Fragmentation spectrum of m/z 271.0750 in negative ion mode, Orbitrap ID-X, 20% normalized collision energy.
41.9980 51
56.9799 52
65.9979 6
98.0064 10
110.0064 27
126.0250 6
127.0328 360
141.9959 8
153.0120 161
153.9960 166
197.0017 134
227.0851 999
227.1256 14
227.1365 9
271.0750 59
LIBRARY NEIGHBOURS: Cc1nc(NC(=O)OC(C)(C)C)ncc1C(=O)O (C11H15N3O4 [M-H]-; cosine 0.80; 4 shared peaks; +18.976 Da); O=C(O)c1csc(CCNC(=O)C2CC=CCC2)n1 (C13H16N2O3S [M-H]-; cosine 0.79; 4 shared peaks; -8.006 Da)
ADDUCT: [M-H]-
NEUTRAL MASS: 272.0831
FORMULA: C11H16N2O4S
PRECURSOR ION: C11H15N2O4S-
NEUTRAL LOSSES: CO2 (carbon dioxide) to 227.0851
NAME: 2-(2-((tert-Butoxycarbonyl)amino)ethyl)thiazole-4-carboxylic acid
SMILES: CC(C)(C)OC(=O)NCCc1nc(C(=O)O)cs1
